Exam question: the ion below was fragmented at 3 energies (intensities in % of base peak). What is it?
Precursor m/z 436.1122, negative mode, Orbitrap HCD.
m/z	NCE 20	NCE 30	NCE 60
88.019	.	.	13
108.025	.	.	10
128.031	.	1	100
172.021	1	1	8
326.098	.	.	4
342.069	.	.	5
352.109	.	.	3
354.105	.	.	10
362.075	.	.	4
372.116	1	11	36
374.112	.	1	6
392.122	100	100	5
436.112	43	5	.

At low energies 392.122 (C21H21ClF2NO2-) dominates the spectrum; 128.031 (C6H4F2N-) does so at high energies.
1. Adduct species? [M-H]-
2. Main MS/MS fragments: 392.122 C21H21ClF2NO2-, 372.116 C21H20ClFNO2-, 128.031 C6H4F2N-, 108.025 C6H3FN-
3. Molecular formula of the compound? C22H22ClF2NO4
4. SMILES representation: CC1(C)CCC(C)(C)c2c1cc(C(=O)Nc1cc(F)c(C(=O)O)c(F)c1)c(O)c2Cl
